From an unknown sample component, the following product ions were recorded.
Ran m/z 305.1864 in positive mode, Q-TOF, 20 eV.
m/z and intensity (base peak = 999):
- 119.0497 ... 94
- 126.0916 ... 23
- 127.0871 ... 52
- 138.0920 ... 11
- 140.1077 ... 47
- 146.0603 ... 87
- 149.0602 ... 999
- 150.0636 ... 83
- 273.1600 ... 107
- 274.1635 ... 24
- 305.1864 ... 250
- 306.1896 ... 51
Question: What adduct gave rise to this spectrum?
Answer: [M+H]+
Question: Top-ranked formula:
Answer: C17H24N2O3
Question: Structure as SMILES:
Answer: N(CC1CN(C2CC2)CCO1)C(=O)c1ccccc1COC
